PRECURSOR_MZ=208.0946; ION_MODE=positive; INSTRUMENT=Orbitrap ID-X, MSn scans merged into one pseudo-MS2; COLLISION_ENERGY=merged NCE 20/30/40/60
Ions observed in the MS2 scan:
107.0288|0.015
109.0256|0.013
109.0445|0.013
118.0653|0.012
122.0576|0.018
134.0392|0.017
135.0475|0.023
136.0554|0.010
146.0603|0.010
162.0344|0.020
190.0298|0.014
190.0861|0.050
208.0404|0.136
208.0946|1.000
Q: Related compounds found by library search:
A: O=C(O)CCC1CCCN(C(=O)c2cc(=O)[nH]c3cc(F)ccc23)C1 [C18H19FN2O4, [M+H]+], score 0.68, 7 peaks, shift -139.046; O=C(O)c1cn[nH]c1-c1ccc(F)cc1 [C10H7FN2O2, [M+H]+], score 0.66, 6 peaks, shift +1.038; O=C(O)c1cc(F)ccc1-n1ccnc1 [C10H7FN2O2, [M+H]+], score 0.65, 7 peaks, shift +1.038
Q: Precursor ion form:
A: [M+Na]+
Q: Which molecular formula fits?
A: C9H15NO3
Q: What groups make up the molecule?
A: carboxylic acid, lactam
Q: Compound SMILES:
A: CC(CC(=O)O)N1CCCCC1=O
